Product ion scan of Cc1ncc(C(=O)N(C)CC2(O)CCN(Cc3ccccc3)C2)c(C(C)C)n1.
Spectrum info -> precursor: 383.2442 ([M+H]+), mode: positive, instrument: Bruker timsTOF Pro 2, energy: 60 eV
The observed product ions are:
#m/z,Relative intensity
91.055,100.0
94.065,2.6
118.065,2.8
135.092,5.2
145.077,8.7
163.087,12.6
CCS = 198.2
